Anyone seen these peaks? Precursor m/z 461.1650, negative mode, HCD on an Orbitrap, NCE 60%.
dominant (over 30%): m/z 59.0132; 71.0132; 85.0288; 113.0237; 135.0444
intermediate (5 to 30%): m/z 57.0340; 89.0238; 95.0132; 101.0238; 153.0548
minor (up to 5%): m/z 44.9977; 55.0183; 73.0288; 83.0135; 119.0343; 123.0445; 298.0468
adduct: [M-H]-
formula: C20H30O12
np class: Shikimates and Phenylpropanoids > Phenylethanoids (C6-C2)
smiles: C(Cc1ccc(O)c(O)c1)OC1OC(CO)C(O)C(OC2OC(C)C(O)C(O)C2O)C1O
name: Verbasoside
reported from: Rehmannia glutinosa, Barleria strigosa, among others
